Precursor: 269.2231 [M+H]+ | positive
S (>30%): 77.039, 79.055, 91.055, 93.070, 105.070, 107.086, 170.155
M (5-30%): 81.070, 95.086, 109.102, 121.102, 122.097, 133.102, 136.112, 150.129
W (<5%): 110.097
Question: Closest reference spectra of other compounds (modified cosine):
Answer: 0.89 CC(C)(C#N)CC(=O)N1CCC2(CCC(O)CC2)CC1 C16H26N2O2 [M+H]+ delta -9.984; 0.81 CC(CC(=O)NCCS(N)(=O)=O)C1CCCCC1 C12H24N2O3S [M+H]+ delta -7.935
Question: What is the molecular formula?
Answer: C15H28N2O2
Question: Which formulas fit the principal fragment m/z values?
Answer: 170.155 C10H20NO+, 93.070 C7H9+, 91.055 C7H7+, 79.055 C6H7+, 77.039 C6H5+
Question: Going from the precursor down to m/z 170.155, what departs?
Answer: C5H9NO
Question: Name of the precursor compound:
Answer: N-tert-butyl-9-hydroxy-3-azaspiro[5.5]undecane-3-carboxamide
Question: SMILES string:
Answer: CC(C)(C)NC(=O)N1CCC2(CCC(O)CC2)CC1
Question: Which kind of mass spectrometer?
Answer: Bruker timsTOF Pro 2
Question: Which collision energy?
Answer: 60 eV
Question: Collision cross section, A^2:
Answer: 170.6
